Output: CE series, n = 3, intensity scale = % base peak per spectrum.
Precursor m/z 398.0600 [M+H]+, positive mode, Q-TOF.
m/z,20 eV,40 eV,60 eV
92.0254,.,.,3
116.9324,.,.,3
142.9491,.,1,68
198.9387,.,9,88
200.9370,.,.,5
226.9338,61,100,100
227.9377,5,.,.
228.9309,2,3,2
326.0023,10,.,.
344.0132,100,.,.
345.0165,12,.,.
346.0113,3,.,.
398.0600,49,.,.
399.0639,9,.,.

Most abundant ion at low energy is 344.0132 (C13H15BrNO5+); at high energy it is 226.9338 (C8H4BrO3+).
Top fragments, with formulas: 344.0132 C13H15BrNO5+; 226.9338 C8H4BrO3+; 198.9387 C7H4BrO2+; 142.9491 C5H4Br+
Elemental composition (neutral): C17H20BrNO5
Annotation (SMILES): O(CC1CC1)CC1CN(C(=O)c2cc(Br)c3c(c2)OCO3)CCO1
